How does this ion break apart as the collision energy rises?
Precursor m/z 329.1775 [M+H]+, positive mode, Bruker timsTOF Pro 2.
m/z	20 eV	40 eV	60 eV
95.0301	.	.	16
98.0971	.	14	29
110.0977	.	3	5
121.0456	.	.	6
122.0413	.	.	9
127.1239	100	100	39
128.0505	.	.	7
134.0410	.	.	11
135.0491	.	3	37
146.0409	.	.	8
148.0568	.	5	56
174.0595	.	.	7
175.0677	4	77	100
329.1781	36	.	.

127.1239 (C7H15N2+) dominates at low energy and 175.0677 (C10H8FN2+) at high energy.
Fragmentation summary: 175.0677 C10H8FN2+, 127.1239 C7H15N2+, 98.0971 C6H12N+, 95.0301 C6H4F+. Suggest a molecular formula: C18H21FN4O. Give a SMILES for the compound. C1NCC12CCN(C(=O)Cc1ccn(-c3ccc(F)cc3)n1)CC2.
